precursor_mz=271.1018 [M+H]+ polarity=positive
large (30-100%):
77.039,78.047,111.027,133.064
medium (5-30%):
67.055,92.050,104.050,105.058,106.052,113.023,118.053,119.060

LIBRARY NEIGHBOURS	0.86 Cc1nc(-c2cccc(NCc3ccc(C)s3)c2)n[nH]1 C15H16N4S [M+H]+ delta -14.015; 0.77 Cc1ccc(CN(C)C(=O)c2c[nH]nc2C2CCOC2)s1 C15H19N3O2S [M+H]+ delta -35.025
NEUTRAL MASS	270.0939
CANDIDATE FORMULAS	C10H17ClF2N2O2 (-0.5 ppm), C14H14N4S (+2.2 ppm), C12H21Cl2FO (-3.1 ppm), C10H14N4O5 (-7.0 ppm), C11H20F2OS2 (+8.0 ppm); 25 CHNOPSFCl formulas within 10 ppm
FORMULA	C14H14N4S
DIAGNOSTIC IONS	77.039 = phenyl
SMILES	Cc1ccc(CNc2cccc(-c3nnc[nH]3)c2)s1
INSTRUMENT	Bruker timsTOF Pro 2
COLLISION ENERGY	60 eV
CCS	161.2
